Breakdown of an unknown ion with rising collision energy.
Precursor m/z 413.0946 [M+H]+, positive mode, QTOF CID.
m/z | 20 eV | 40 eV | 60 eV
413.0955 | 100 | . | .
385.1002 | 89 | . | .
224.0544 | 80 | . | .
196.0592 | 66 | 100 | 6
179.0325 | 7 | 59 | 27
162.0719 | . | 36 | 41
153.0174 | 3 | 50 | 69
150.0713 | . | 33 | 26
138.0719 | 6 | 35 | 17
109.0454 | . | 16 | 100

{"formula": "C19H16F4N2O2S", "smiles": "O=C(Nc1cccc(C(F)(F)F)c1)C1CSC(Cc2ccccc2F)C(=O)N1"}
